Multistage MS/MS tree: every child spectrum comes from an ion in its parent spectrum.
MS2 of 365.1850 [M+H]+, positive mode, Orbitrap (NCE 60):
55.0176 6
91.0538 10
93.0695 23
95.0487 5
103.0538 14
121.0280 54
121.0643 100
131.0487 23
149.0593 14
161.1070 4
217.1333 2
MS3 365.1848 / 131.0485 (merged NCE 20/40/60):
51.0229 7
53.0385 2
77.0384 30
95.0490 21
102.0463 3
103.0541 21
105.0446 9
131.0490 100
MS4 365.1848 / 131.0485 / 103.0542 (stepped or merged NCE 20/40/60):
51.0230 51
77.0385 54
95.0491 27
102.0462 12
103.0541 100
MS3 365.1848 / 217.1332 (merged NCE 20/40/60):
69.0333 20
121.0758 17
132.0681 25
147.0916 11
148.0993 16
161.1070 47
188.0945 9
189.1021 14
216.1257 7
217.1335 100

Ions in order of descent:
C22H25N2O3+, minus C13H18N2O2 gives C9H7O+, minus CO gives C8H7+
C22H25N2O3+, minus C9H8O2 gives C13H17N2O+
- what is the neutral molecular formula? C22H24N2O3
- Resolved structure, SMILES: c1cc2c(cc1NC(=O)c1ccccc1OCC)CCCN2C(=O)C1CC1
